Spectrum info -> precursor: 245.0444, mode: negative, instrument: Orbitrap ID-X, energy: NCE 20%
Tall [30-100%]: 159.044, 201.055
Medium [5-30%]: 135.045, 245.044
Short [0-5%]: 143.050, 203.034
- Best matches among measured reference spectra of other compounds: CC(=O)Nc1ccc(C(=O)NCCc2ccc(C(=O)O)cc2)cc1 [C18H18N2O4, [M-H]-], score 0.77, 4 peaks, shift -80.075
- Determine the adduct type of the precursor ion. [M-H]-
- Formula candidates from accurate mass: C7H11N4O4P (-0.5 ppm), C8H10F4O4 (+0.6 ppm), C13H10O5 (-4.7 ppm); 12 CHNOPSFCl formulas within 5 ppm
- Which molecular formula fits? C13H10O5
- Annotated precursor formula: C13H9O5-
- Superclass/class: Benzenoids > Phenols > Benzenediols
- Which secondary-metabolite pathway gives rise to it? Shikimates and Phenylpropanoids > Styrylpyrones
- Can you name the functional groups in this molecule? phenol; benzene ring
- Any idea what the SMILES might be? O=c1cc(O)cc(C=Cc2ccc(O)c(O)c2)o1
- Name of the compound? hispidin
- Which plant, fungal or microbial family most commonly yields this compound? Hymenochaetaceae
